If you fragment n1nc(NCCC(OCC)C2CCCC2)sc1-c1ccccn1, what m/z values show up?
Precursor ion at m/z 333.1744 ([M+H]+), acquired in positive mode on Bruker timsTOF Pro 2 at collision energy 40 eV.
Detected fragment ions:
# Major
179.0392,191.0393
# Moderate
105.0452,109.1018,162.0128,287.1336
# Minor
67.0546,78.0343,81.0700,104.0370,133.0637,137.0175
Collision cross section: 182.0
